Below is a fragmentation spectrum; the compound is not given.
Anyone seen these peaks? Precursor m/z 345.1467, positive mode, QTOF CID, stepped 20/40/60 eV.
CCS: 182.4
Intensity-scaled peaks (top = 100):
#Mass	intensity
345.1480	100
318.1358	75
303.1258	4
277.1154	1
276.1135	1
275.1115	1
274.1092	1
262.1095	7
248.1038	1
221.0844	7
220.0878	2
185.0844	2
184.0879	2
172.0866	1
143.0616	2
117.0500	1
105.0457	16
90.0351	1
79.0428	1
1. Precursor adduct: [M+H]+
2. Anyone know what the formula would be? C19H16N6O
3. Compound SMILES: Cc1nc(-c2cccnc2)nc(Oc2ccc(-n3cncn3)cc2)c1C
